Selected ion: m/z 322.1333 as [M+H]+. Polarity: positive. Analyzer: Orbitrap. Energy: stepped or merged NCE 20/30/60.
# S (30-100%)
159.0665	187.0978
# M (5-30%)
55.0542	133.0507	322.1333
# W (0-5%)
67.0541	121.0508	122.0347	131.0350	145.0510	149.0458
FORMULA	C14H19N5O2S
FRAGMENTS	187.0978 C10H11N4+; 159.0665 C8H7N4+; 133.0507 C6H5N4+; 67.0541 C5H7+; 55.0542 C4H7+
GROUPS	nitrile, sulfonamide, piperidine, pyrimidine
SMILES	CN(C1CCCN(c2nccc(C#N)n2)C1)S(=O)(=O)C1CC1
